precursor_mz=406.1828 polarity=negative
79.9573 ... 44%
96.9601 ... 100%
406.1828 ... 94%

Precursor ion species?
[M+Cl]-
Formula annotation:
C17H27F2N5O2
Which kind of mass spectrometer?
Orbitrap ID-X, MSn scans merged into one pseudo-MS2
Collision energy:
merged NCE 15/20/40/60
